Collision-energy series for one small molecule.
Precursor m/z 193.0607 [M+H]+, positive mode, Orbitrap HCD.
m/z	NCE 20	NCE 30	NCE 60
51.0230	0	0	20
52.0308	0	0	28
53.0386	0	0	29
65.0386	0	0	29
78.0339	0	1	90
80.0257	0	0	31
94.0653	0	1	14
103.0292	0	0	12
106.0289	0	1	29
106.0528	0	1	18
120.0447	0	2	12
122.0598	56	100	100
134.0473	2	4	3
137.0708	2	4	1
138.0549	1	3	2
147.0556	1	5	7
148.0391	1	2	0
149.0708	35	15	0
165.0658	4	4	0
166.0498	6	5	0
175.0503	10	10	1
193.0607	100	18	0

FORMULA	C9H8N2O3
SMILES	COc1ccc2c(C(=O)O)cnn2c1
